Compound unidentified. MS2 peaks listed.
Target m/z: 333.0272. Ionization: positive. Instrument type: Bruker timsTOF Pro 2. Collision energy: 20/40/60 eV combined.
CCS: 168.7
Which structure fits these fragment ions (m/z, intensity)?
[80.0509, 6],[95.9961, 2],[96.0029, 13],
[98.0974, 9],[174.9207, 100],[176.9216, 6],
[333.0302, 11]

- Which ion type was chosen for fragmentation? [M+H]+
- State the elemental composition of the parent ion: C12H18BrN2O2S+
- Which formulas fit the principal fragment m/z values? 174.9207 C5H4BrS+; 98.0974 C6H12N+; 96.0029 C5H4S+; 80.0509 C5H6N+
- What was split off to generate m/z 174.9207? C7H14N2O2
- So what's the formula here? C12H17BrN2O2S
- Index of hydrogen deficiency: 5
- Structure, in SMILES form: O=C(NCc1cc(Br)cs1)NC1CCC(O)CC1
